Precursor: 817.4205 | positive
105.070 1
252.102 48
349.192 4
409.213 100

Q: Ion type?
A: [2M+H]+
Q: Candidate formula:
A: C24H28N2O4
Q: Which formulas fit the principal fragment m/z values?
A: 409.213 C24H29N2O4+; 349.192 C22H25N2O2+; 252.102 C16H14NO2+
Q: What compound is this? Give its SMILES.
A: COC(=O)C1(C)CN(C(=O)c2ccc(C(=O)NCc3cccc(C)c3)cc2)CC1C
Q: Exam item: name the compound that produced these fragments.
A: rac-methyl (3R,4R)-3,4-dimethyl-1-(4-{[(3-methylphenyl)methyl]carbamoyl}benzoyl)pyrrolidine-3-carboxylate
Q: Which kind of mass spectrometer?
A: Bruker timsTOF Pro 2
Q: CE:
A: 20/40/60 eV combined
Q: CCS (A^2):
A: 265.3
